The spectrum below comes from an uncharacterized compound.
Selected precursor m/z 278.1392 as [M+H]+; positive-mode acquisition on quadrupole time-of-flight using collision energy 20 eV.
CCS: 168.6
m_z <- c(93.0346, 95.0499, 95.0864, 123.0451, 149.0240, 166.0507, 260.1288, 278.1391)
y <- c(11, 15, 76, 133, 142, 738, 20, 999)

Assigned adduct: [M+H]+. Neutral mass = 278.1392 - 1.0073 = 277.1319 Da.
How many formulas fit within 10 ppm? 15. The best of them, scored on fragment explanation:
C8H19N7O2S -0.6 ppm, 100%
C15H19NO4 +1.9 ppm, 100%
C13H21F2NOS +2.6 ppm, 88%
Tie-break: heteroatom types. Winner C15H19NO4 (+1.9 ppm, RDBE 7); runner-up C8H19N7O2S needs more element kinds.
Candidate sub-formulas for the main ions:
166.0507 C8H8NO3+, loss of C7H12O
149.0240 C8H5O3+, loss of C7H15NO
123.0451 C7H7O2+, loss of C8H13NO2
95.0864 C7H11+, loss of C8H9NO4
Everything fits O=C(NC1CCC(CO)CC1)c1ccc2c(c1)OCO2, a C15H19NO4 molecule.
